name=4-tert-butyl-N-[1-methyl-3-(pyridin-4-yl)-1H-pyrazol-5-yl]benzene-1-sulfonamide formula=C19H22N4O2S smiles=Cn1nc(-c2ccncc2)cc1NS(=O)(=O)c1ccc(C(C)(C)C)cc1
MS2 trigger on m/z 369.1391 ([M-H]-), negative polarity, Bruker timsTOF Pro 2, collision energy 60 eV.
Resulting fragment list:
tall, > 30 %:
353.108
medium, 5–30 %:
117.071, 133.066, 133.103, 158.060, 172.075, 173.084, 181.033, 197.064, 274.123, 289.146, 339.093
short, ≤ 5 %:
129.046, 149.097, 171.068, 273.114
